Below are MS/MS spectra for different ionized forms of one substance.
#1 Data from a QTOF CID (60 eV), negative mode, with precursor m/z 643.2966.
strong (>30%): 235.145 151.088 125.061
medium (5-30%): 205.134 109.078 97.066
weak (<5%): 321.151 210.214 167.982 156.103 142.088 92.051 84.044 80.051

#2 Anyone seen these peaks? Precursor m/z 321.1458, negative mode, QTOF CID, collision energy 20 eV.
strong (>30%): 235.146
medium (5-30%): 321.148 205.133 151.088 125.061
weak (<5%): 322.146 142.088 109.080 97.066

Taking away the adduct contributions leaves 322.1519 from 643.2966 as [2M-H]-, 322.1531 from 321.1458 as [M-H]-.
Chemical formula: C16H22N2O5. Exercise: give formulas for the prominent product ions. from the [M-H]- precursor, 235.146 C13H19N2O2-, 205.133 C12H17N2O-, 151.088 C8H11N2O-, 125.061 C7H9O2-, 97.066 C6H9O-. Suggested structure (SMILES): OC(=O)c1cc(C2CCN(C(=O)CC3CCCCO3)CC2)no1.
